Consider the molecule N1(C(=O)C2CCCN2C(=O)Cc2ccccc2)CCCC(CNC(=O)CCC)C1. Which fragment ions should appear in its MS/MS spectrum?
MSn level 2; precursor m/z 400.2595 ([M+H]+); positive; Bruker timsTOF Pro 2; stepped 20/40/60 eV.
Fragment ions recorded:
ProductMz  Abund  ion
70.0655  31  C4H8N+
91.0545  18  C7H7+
98.0967  3  C6H12N+
185.1656  54  C10H21N2O+
188.1079  93  C12H14NO+
216.1030  100  C13H14NO2+
400.2612  26  C23H34N3O3+
Ion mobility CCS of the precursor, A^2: 193.3
